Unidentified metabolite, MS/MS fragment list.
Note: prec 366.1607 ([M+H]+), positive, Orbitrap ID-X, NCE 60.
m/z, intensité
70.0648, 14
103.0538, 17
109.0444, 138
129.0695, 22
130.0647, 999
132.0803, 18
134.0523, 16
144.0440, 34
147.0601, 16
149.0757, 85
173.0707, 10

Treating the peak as [M+H]+ leaves a neutral of 366.1607 - 1.0073 = 365.1534 Da.
formula_candidates=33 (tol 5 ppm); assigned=C21H20FN3O2; error=-1.5 ppm; rdbe=13
Which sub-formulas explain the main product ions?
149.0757 C10H10F+, loss of C11H11N3O2
144.0440 C9H6NO+, loss of C12H15FN2O
130.0647 C9H8N+, loss of C12H13FN2O2; indolylmethyl (quinolinium)
109.0444 C7H6F+, loss of C14H15N3O2; fluorobenzyl
The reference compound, NC(=O)c1cn(CC(=O)N2CCCC2c2ccc(F)cc2)c2ccccc12, has the formula C21H20FN3O2.
